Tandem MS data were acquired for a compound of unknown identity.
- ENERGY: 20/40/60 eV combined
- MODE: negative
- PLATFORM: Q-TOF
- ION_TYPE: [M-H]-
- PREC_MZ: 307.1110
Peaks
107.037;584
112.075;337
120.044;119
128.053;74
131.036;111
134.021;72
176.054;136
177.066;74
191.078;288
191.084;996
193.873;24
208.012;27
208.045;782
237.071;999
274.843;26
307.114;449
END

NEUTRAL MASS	308.1195
PRECURSOR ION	C15H19N2O3S-
FRAGMENTS	237.071 C11H13N2O2S-; 177.066 C9H9N2O2-; 176.054 C10H10NS-; 131.036 C8H5NO-; 128.053 C6H10NS-; 120.044 C7H6NO-; 112.075 C6H10NO-; 107.037 C6H5NO-
FORMULA	C15H20N2O3S
RDBE	7
GROUPS	amide; methoxy; thioether; benzene ring
SMILES	COc1ccc(NC(=O)C2CSCN2C(=O)C(C)C)cc1
